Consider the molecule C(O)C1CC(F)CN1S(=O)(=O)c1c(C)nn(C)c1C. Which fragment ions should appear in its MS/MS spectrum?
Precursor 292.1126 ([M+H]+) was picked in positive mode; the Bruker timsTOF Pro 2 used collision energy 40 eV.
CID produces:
TALL (> 30 %):
109.076 [C6H9N2+]; 110.084 [C6H10N2+]; 111.091 [C6H11N2+]; 173.038 [C6H9N2O2S+]
MEDIUM (5–30 %):
68.050 [C4H6N+]; 80.050 [C5H6N+]; 82.065 [C5H8N+]; 94.065 [C6H8N+]; 102.072 [C5H9FN+]; 125.071; 155.027 [C6H7N2OS+]; 175.035
SHORT (≤ 5 %):
88.056 [C4H7FN+]; 95.061 [C5H7N2+]; 118.067 [C5H9FNO+]; 120.082 [C5H11FNO+]
